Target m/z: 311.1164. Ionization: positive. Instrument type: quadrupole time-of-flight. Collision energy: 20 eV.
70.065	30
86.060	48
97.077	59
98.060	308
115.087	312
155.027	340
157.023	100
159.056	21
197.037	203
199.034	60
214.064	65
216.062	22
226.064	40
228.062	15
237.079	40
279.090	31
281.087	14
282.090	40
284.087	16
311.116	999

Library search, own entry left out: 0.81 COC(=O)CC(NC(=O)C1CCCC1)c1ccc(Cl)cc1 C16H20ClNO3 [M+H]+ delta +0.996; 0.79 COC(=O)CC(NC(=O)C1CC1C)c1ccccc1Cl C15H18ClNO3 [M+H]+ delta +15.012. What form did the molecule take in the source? [M+H]+. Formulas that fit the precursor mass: C15H19ClN2O3 (+2.3 ppm), C13H23FO3S2 (+6.0 ppm), C10H19ClF4N2O2 (+6.5 ppm), C12H23ClN2O3S (-8.6 ppm); 45 CHNOPSFCl formulas within 10 ppm. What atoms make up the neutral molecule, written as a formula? C15H19ClN2O3. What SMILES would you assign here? COC(=O)CC(NC(=O)C1CCNC1)c1ccc(Cl)cc1. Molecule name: methyl (3S)-3-(4-chlorophenyl)-3-[(pyrrolidin-3-yl)formamido]propanoate.
